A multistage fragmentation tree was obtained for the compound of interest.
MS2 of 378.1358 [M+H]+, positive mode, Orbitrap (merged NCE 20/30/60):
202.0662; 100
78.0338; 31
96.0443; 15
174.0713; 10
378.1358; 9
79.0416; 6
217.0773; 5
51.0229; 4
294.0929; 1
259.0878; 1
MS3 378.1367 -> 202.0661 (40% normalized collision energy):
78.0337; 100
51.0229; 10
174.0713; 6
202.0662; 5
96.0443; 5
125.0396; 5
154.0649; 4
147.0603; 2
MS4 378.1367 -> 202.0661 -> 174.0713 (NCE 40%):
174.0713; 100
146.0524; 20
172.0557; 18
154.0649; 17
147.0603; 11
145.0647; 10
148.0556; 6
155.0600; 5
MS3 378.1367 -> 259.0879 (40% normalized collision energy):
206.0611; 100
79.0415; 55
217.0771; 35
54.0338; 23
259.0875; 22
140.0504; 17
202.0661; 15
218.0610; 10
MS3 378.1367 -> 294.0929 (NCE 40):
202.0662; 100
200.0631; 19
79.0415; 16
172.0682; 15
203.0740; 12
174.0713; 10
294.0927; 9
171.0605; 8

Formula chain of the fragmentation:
C20H17FN5O2+ -(C8H8N4O)-> C12H9FNO+ -(CO)-> C11H9FN+
C20H17FN5O2+ -(C6H5N3)-> C14H12FN2O2+
1. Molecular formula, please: C20H16FN5O2
2. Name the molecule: 2-(1H-1,2,3-benzotriazol-1-yl)-N-{[3-fluoro-4-(pyridin-3-yloxy)phenyl]methyl}acetamide
3. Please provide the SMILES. O=C(Cn1nnc2ccccc21)NCc1ccc(Oc2cccnc2)c(F)c1
